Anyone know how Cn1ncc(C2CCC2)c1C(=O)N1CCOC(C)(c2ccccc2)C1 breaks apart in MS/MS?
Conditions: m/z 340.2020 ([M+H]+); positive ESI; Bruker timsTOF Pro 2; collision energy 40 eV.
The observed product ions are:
(70.0297, 16) [C3H4NO+] (109.0404, 30) [C5H5N2O+] (115.0547, 4) [C9H7+] (117.0706, 27) [C9H9+] (128.0627, 5) [C10H8+] (135.0559, 48) [C7H7N2O+] (135.0830, 44) [C9H11O+] (137.0717, 5) [C7H9N2O+] (143.0858, 10) [C11H11+] (153.0664, 11) (160.1128, 4) [C11H14N+] (163.0875, 12) [C9H11N2O+] (199.1237, 7) (286.1558, 16) [C16H20N3O2+] (312.1715, 100) [C18H22N3O2+] (340.2027, 37) [C20H26N3O2+]
Ion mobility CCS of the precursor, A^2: 181.1
